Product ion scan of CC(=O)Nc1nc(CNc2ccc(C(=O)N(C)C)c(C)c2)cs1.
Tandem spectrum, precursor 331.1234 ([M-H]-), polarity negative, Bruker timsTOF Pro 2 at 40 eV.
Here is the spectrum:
above 30% of base peak: 177.1033 [C10H13N2O-] | 5-30%: 83.0253	133.0529	162.0801 [C9H10N2O-] | below 5%: 105.0577 [C7H7N-]	111.0030 [C4H3N2S-]	161.0723 [C9H9N2O-]	255.1235
